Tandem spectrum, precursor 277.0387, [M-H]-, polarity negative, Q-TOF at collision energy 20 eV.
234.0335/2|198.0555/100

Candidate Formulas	C13H11ClN2O3 (+0.6 ppm), C8H8F2N4O5 (-1.1 ppm), C11H13ClF2N2S (+1.3 ppm), C14H6N4O3 (+7.1 ppm), C8H13F3O5S (+8.6 ppm); 53 CHNOPSFCl formulas within 10 ppm
Formula	C13H11ClN2O3
Fragments	198.0555 C12H8NO2-
Groups	amide; benzene ring; furan; aryl chloride
Smiles	NC(=O)C(NC(=O)c1ccc(Cl)o1)c1ccccc1
